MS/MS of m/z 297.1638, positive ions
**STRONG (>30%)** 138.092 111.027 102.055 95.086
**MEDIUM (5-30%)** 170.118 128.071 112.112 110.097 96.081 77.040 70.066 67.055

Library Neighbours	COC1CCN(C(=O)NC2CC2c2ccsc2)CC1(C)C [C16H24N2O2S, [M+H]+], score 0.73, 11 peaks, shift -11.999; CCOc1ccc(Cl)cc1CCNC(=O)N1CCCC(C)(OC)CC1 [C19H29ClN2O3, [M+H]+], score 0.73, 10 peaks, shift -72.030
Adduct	[M+H]+
Neutral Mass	296.1558
Formula	C15H24N2O2S
Precursor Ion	C15H25N2O2S+
Smiles	COCC1CCCN(C(=O)NCc2ccc(C)s2)CC1
Instrument	Bruker timsTOF Pro 2
Collision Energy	40 eV
Ccs	169.8
